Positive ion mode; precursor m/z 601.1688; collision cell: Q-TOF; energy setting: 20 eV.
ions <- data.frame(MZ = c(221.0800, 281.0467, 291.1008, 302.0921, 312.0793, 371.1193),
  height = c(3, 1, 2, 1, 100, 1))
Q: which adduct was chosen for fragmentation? [2M+Na]+
Elemental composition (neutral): C14H15N3O2S
